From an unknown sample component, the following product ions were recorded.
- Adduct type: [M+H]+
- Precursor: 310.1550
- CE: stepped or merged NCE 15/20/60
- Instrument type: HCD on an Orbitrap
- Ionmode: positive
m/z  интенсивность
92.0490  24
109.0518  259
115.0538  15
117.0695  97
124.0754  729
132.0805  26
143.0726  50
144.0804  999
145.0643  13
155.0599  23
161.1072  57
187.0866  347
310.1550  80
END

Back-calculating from [M+H]+, 310.1550 - 1.0073 yields a neutral mass of 309.1477 Da.
Within 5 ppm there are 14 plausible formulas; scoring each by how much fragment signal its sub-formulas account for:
C18H19N3O2 0.0 ppm, 100%
C8H17F2N9O2 +1.3 ppm, 100%
C15H20FN3O3 -3.7 ppm, 99%
C11H16FN9O +5.0 ppm, 100%
Candidate C18H19N3O2 preferred (0.0 ppm, RDBE 11); candidates such as C8H17F2N9O2 achieve the same coverage only with more heteroatom kinds.
My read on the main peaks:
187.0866 C11H11N2O+, loss of C7H9NO
161.1072 C10H13N2+, loss of C8H7NO2
144.0804 C10H10N+, loss of C8H10N2O2
143.0726 C10H9N+, loss of C8H11N2O2
124.0754 C7H10NO+, loss of C11H10N2O
109.0518 C6H7NO+, loss of C12H13N2O
Superclass/class: Benzene and substituted derivatives
These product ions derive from c1ccc2c(CCNC(=O)Nc3ccccc3OC)c[nH]c2c1, molecular formula C18H19N3O2.
